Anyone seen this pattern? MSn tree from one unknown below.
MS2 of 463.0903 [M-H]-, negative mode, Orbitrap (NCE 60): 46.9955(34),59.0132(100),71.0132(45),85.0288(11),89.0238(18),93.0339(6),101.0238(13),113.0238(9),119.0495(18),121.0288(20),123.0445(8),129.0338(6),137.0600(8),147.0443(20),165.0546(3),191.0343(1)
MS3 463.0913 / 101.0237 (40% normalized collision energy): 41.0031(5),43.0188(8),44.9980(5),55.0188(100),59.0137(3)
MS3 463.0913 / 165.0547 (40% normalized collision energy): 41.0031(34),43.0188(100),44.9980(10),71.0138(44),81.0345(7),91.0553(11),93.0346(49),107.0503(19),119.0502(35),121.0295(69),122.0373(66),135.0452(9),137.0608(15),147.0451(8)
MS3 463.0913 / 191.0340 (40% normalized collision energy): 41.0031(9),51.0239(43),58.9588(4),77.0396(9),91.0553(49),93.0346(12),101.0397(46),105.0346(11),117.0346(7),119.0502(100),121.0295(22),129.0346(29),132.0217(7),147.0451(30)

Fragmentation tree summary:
C18H23O12S-, minus C14H18O9S gives C4H5O3-
C18H23O12S-, minus C9H14O9S gives C9H9O3-
C18H23O12S-, minus C8H16O8S gives C10H7O4-
Formula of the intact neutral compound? C18H24O12S
What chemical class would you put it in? Lipids and lipid-like molecules > Prenol lipids
Any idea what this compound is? paederosidic acid
SMILES: CSC(=O)OCC1=CC(O)C2C(C(=O)O)=COC(OC3OC(CO)C(O)C(O)C3O)C12
